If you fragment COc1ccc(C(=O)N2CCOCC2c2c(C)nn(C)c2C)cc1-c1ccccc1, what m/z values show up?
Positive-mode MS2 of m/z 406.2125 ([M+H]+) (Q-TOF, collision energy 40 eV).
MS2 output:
153.1028/7 C8H13N2O+, 168.0571/3 C10H6N3+, 183.0813/3 C13H11O+, 211.0762/100 C14H11O2+, 254.1181/14 C16H16NO2+
Ion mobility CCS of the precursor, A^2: 208.1
